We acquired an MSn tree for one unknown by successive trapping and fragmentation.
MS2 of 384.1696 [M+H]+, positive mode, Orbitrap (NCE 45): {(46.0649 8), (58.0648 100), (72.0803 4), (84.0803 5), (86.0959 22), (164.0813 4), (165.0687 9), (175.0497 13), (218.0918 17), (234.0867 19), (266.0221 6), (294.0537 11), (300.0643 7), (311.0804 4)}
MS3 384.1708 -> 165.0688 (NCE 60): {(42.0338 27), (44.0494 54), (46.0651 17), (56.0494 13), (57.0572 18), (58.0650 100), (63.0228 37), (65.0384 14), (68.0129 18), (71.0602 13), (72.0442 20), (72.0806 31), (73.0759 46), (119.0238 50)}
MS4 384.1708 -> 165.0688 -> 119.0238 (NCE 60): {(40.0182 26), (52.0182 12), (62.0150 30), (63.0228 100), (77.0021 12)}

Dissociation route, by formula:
C16H26N5O4S+ -(C11H13N3O2)-> C5H13N2O2S+
1. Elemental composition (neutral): C16H25N5O4S
2. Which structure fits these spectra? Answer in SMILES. Cc1oc(-c2[nH]ncc2C(=O)N(C)C)cc1S(=O)(=O)NCCCN(C)C
3. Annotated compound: 5-(4-{[3-(DIMETHYLAMINO)PROPYL]SULFAMOYL}-5-METHYLFURAN-2-YL)-N,N-DIMETHYL-1H-PYRAZOLE-4-CARBOXAMIDE
